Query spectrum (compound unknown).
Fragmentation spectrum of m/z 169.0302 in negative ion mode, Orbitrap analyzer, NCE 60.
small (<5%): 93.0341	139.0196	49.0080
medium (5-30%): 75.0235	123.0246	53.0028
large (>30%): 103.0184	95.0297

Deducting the [M-H]- adduct from the precursor gives 169.0302 + 1.0073 = 170.0375 Da.
Candidate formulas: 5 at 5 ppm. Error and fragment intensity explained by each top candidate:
C3H8ClFN4O +2.4 ppm, 64%
C8H7FO3 -2.6 ppm, 100%
C11H6O2 +4.1 ppm, 70%
A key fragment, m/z 95.0297, matches C6H4F- derived from C8H7FO3 and has no counterpart in C11H6O2.
Taking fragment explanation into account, C8H7FO3 ranks highest (-2.6 ppm; RDBE 5).
Consistent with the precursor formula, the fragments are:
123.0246 C7H4FO-, loss of formic acid (or H2O + CO) (CH2O2)
103.0184 C7H3O-, loss of CH3FO2
95.0297 C6H4F-, loss of C2H2O3
75.0235 C6H3-, loss of C2H3FO3
Pieces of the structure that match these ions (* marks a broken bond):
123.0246 *C(O)c1ccc(F)cc1
103.0184 *c1ccc(C(*)O)cc1
95.0297 *c1ccc(F)cc1
75.0235 *c1ccc(*)cc1
Name: 4-Fluoromandelic acid; Formula: C8H7FO3; SMILES: O=C(O)C(O)c1ccc(F)cc1
